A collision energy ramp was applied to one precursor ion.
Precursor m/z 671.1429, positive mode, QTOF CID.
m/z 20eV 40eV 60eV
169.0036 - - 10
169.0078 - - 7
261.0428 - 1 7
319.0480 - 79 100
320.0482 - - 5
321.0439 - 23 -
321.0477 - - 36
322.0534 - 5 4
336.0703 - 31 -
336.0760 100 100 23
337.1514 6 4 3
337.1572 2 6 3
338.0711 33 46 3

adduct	[2M+H]+
fragments	319.0480 C15H12ClN2O4+
formula	C15H14ClN3O4
smiles	COc1cc(Cl)cc(C(=O)Nc2cnc(OC)c(C(N)=O)c2)c1
